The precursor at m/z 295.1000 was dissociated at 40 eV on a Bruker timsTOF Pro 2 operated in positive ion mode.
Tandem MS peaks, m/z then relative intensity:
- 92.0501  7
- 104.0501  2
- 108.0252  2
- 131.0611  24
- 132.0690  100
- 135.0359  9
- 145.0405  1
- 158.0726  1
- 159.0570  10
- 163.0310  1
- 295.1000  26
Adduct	[M+H]+
Neutral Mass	294.0917
Precursor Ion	C16H12FN4O+
Formula	C16H11FN4O
Rdbe	13
Groups	amide, nitrile, benzene ring, imidazole, aryl fluoride
Smiles	Cn1cnc2cc(C(=O)Nc3ccc(F)c(C#N)c3)ccc21
